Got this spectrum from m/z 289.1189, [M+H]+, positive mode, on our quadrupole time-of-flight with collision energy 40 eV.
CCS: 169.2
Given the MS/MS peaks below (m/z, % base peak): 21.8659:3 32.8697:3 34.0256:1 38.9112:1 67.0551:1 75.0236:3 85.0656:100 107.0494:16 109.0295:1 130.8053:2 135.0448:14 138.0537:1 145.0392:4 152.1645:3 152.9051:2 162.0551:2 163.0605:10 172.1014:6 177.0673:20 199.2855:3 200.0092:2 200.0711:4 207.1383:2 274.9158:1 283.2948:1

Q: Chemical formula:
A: C15H16N2O4
Q: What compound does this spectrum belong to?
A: methyl 4-[5-(oxan-4-yl)-1,2,4-oxadiazol-3-yl]benzoate
Q: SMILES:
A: COC(=O)c1ccc(-c2noc(C3CCOCC3)n2)cc1
